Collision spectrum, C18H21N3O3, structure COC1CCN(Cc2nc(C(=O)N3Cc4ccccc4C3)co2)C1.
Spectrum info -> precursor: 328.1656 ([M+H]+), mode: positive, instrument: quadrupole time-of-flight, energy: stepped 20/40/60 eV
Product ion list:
strong (>30%):
114.0919 [C6H12NO+]
medium (5-30%):
82.0659 [C5H8N+] / 86.0607 [C4H8NO+] / 328.1662 [C18H22N3O3+]
weak (<5%):
84.0814 [C5H10N+] / 296.1403 [C17H18N3O2+]
CCS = 182.2
